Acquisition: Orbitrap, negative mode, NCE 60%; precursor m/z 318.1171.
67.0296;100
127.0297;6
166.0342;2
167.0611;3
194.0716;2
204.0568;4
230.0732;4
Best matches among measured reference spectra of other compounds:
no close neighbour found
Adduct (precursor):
[M-H]-
Candidate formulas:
C15H15F2N5O (-0.3 ppm), C12H24F3NOS2 (-2.4 ppm), C14H22FNO4S (-3.1 ppm); 21 CHNOPSFCl formulas within 5 ppm
Determine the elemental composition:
C15H15F2N5O
Annotate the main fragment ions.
230.0732 C12H9FN3O-, 127.0297 C8H3N2-, 67.0296 C3H3N2-
Predicted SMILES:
CN(CCn1cccn1)C(=O)c1cccc2[nH]c(C(F)F)nc12
